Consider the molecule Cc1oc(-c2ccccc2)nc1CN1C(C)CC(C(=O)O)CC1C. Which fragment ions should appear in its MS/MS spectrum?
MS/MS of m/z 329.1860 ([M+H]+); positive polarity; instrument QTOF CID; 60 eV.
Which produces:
# Major, > 30 %
104.0500
# Moderate, 5–30 %
172.0765	77.0388
Collision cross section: 182.6
